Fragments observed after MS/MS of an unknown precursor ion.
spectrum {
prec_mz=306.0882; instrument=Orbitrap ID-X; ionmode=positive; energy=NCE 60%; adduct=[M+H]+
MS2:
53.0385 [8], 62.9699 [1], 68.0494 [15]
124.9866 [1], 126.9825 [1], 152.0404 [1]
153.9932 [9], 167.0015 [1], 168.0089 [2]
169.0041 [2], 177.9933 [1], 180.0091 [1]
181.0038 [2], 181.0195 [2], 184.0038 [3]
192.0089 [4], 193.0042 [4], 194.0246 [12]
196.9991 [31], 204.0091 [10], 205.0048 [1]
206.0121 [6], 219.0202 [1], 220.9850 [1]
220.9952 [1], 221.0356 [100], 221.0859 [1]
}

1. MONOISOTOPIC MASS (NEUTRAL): 305.0810
2. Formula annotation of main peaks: 221.0356 C8H8F3N2S+, 204.0091 C8H5F3NS+, 194.0246 C7H7F3NS+, 153.9932 C4H3F3NS+, 68.0494 C4H6N+
3. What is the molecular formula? C12H14F3N3OS
4. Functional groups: amide, aniline nitrogen, pyrrolidine, thiazole, trifluoromethyl
5. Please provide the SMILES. FC(F)(F)c1cnc(N2CCCC2C(=O)NC2CC2)s1
